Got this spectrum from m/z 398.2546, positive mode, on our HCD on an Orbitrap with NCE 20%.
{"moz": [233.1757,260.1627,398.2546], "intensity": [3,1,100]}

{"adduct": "[M+H]+", "neutral_mass": "397.2478", "candidate_formulas": "C18H36FNO7 (-0.6 ppm), C22H31N5O2 (-1.1 ppm), C17H31F4N5O (+2.1 ppm); 18 CHNOPSFCl formulas within 5 ppm", "formula": "C22H31N5O2", "precursor_ion": "C22H32N5O2+", "smiles": "COc1ccccc1CNC(=O)CN1CCC(c2nc(C)n3c2CNCC3)CC1", "name": "N-[(2-methoxyphenyl)methyl]-2-(4-{3-methyl-5H,6H,7H,8H-imidazo[1,5-a]pyrazin-1-yl}piperidin-1-yl)acetamide"}
